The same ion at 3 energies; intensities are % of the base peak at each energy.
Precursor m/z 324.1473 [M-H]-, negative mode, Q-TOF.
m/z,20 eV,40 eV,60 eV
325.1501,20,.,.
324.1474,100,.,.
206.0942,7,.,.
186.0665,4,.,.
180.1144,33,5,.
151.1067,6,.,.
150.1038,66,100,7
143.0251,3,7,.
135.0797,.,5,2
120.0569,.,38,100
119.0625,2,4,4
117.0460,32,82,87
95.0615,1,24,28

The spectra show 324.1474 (C17H18N5O2-) as the strongest signal at low energy, with 120.0569 (C6H6N3-) taking its place at high energy.
- MolecularFormula: C17H19N5O2
- Predicted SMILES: Cc1n[nH]c(C)c1C1COCCN1C(=O)Nc1ccc(C#N)cc1
